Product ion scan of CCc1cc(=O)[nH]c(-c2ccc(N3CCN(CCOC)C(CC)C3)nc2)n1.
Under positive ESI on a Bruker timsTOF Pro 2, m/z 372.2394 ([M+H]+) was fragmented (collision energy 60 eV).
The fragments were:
m/z & relative abundance & ion \\
146.072 & 100 & C8H8N3+ \\
243.125 & 95 & C13H15N4O+ \\
200.085 & 70 &  \\
228.103 & 56 &  \\
241.109 & 54 & C13H13N4O+ \\
267.124 & 52 & C15H15N4O+ \\
229.109 & 42 & C12H13N4O+ \\
281.140 & 30 & C16H17N4O+ \\
200.119 & 28 & C12H14N3+ \\
253.110 & 28 & C14H13N4O+ \\
172.088 & 25 & C10H10N3+ \\
297.172 & 23 & C17H21N4O+ \\
